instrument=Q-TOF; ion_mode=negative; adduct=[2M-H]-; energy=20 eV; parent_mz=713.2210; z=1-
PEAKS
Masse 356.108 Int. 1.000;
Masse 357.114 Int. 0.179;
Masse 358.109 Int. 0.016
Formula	C18H19N3O3S
Precursor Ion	C36H37N6O6S2-
